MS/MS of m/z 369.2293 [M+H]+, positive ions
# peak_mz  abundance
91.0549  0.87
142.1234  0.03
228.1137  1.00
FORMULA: C21H28N4O2
FRAGMENTS: 228.1137 C13H14N3O+; 142.1234 C8H16NO+; 91.0549 C7H7+
DIAGNOSTIC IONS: 91.0549 = benzyl/tropylium
SMILES: O=C(NCCc1nccn1Cc1ccccc1)N1CCC2(CCCOC2)C1
NAME: N-[2-(1-benzyl-1H-imidazol-2-yl)ethyl]-7-oxa-2-azaspiro[4.5]decane-2-carboxamide
INSTRUMENT: Bruker timsTOF Pro 2
COLLISION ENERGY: 40 eV
CCS: 197.5
